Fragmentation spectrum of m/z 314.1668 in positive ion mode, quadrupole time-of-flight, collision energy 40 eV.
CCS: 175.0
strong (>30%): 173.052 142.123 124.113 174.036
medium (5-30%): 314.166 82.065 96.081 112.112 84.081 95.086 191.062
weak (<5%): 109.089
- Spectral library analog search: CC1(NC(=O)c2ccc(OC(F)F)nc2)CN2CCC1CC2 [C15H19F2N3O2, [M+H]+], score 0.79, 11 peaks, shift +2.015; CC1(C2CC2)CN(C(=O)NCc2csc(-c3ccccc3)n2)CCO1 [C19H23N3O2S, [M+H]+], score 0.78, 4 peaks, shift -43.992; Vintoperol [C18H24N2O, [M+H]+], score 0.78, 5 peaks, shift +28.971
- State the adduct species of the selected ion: [M+H]+
- Possible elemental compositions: C20H24ClN (-0.7 ppm), C18H20FN3O (+1.5 ppm), C15H21F2N3O2 (-2.1 ppm), C13H29ClNO3P (+6.9 ppm), C11H25FN3O4P (+9.1 ppm); 27 CHNOPSFCl formulas within 10 ppm
- Which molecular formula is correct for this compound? C18H20FN3O
- Key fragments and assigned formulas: 174.036 C10H5FNO+, 173.052 C10H6FN2+, 124.113 C8H14N+, 96.081 C6H10N+, 82.065 C5H8N+
- Can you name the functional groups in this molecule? amide, tertiary amine, benzene ring, pyridine, piperidine, aryl fluoride
- Connectivity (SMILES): CC1(NC(=O)c2cc(F)cc3cccnc23)CN2CCC1CC2
